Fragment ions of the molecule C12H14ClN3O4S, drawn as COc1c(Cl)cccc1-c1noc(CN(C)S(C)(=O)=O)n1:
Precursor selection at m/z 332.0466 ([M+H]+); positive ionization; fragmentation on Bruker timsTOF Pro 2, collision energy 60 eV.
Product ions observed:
strong (>30%): 78.9858 122.0279 165.0224
medium (5-30%): 127.0196 154.0063 139.0056 138.0106 140.0271 163.0065 116.0497 92.0505
weak (<5%): 181.0177 121.0531 125.0043 100.0080 90.0345
